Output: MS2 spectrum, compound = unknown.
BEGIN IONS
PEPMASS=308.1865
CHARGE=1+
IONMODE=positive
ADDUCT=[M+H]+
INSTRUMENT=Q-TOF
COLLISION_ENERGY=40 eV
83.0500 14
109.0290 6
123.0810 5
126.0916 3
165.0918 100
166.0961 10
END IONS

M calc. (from [M+H]+): 308.1865 - 1.0073 = 307.1792 Da
Only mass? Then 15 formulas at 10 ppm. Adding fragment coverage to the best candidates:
C10H25N7O2S +0.6 ppm, 6%
C17H25NO4 +2.8 ppm, 83%
C15H22FN5O -5.3 ppm, 6%
C11H26N5O3P +6.2 ppm, 6%
Consensus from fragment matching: C17H25NO4 (+2.8 ppm error, RDBE 6).
Key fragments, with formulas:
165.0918 C10H13O2+, loss of C7H13NO2
123.0810 C8H11O+, loss of C9H15NO3
109.0290 C6H5O2+, loss of C11H21NO2
83.0500 C5H7O+, loss of C12H19NO3
Pieces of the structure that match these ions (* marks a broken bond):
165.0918 *C(=O)c1cc(C(C)(C)C)oc1C
109.0290 *C(=O)c1cc(*)oc1C
83.0500 *CC1(*)CCOC1
Our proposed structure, Cc1oc(C(C)(C)C)cc1C(=O)N1CCOC2(CCOC2)C1, matches the formula C17H25NO4.
